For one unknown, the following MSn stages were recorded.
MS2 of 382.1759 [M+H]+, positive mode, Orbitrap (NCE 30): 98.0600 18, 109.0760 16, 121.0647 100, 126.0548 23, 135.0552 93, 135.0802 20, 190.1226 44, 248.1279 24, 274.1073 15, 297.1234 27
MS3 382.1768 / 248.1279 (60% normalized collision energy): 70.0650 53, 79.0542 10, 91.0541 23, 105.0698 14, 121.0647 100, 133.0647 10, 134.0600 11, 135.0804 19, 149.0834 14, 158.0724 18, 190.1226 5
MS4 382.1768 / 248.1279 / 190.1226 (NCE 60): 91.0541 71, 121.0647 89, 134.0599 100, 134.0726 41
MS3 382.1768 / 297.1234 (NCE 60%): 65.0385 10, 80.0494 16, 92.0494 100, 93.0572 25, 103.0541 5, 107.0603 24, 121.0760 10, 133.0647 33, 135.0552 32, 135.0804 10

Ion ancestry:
C21H24N3O4+, minus C7H6N2O gives C14H18NO3+, minus C2H2O2 gives C12H16NO+
C21H24N3O4+, minus C4H7NO gives C17H17N2O3+
- Formula: C21H23N3O4
- Give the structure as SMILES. COc1ccc(C2C(C(=O)NCc3ccncc3)OCC(=O)N2C2CC2)cc1
